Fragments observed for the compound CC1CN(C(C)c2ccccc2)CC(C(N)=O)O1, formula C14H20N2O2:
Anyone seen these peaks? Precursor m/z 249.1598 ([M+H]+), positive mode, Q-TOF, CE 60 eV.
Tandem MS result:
72.081 -> I=33 = C4H10N+
77.039 -> I=1000 = C6H5+
79.055 -> I=491 = C6H7+
100.075 -> I=36 = C5H10NO+
103.055 -> I=433 = C8H7+
105.070 -> I=655 = C8H9+
CCS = 154.2
